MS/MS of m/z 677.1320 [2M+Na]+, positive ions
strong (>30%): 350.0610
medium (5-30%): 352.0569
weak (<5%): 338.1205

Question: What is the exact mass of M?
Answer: 327.0711
Question: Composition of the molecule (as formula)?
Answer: C13H17N3O3S2
Question: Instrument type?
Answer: Bruker timsTOF Pro 2
Question: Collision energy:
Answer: 40 eV
Question: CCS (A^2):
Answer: 238.8
